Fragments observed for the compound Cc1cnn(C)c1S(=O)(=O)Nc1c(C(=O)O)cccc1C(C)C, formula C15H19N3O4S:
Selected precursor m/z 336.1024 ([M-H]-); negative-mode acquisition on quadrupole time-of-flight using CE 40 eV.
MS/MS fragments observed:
63.963: 2
95.062: 23
134.097: 24
149.048: 2
158.015: 6
159.023: 25
174.034: 8
212.119: 4
228.151: 19
276.082: 4
292.114: 100
CCS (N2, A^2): 169.5
